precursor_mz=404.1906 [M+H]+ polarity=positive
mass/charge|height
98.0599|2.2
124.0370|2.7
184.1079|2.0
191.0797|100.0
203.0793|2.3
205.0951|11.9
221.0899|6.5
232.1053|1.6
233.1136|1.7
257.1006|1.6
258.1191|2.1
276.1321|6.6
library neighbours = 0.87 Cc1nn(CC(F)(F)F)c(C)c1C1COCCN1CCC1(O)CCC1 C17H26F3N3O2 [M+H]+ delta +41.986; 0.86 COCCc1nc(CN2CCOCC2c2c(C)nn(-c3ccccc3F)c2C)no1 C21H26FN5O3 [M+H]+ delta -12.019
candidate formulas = C17H24F3N5O3 (+0.5 ppm), C20H32ClFNO2P (-2.5 ppm), C13H26N9O4P (-3.0 ppm), C15H34NO7PS (+9.8 ppm); 93 CHNOPSFCl formulas within 10 ppm
formula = C17H24F3N5O3
fragments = 276.1321 C12H17F3N3O+, 205.0951 C9H12F3N2+, 191.0797 C8H10F3N2+
smiles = COCCc1nc(CN2CCOCC2c2c(C)nn(CC(F)(F)F)c2C)no1
instrument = Bruker timsTOF Pro 2
collision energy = 40 eV
ccs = 188.9
